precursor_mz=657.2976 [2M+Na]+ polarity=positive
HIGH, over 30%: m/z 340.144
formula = C17H20FN3O2
instrument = Bruker timsTOF Pro 2
collision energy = 60 eV
ccs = 272.4
